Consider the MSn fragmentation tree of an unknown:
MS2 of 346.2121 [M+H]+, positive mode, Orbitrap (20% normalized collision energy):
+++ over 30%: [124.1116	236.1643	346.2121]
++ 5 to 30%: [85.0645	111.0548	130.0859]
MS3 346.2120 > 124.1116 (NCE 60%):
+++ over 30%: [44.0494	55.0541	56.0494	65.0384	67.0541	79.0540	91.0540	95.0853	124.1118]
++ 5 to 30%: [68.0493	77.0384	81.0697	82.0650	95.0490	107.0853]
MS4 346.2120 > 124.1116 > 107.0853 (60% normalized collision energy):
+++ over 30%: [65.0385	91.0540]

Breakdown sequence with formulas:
C19H28N3O3+ -(C11H14N2O3)-> C8H14N+ -(H3N)-> C8H11+
{"formula": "C19H27N3O3", "smiles": "Cc1cnc(OCC23CCCC2CN(C(=O)C2CCCCO2)C3)nc1"}
